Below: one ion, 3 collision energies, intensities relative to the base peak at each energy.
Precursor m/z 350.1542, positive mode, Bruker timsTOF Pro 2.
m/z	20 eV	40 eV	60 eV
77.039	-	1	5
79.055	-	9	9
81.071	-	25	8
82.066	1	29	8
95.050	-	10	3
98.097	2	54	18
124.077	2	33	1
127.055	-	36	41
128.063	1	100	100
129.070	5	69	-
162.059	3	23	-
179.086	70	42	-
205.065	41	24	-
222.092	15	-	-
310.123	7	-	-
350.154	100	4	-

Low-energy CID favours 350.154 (C17H24N3O3S+), whereas high-energy CID favours 128.063 (C10H8+).
Q: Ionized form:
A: [M+H]+
Q: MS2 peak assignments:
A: 222.092 C15H12NO+, 162.059 C6H12NO2S+, 129.070 C10H9+, 128.063 C10H8+, 127.055 C10H7+, 124.077 C7H10NO+, 98.097 C6H12N+, 95.050 C6H7O+
Q: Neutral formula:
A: C17H23N3O3S
Q: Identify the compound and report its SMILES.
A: C#CCC(NC(=O)N1CCC(CS(N)(=O)=O)CC1)c1ccccc1
Q: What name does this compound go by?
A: N-(1-phenylbut-3-yn-1-yl)-4-(sulfamoylmethyl)piperidine-1-carboxamide
